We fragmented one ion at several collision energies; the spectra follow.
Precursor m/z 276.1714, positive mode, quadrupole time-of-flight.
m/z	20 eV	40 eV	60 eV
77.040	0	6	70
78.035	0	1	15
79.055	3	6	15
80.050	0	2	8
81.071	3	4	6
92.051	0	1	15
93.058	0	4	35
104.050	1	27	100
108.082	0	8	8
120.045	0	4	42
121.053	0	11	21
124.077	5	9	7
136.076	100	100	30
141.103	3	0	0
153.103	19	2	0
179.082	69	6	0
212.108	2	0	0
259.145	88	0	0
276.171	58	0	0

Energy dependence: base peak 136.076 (C8H10NO+) at low CE -> 104.050 (C7H6N+) at high CE.
1. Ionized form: [M+H]+
2. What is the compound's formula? C15H21N3O2
3. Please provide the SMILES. COc1cc(CCNC(=O)C2CC(N)C3CC23)ccn1
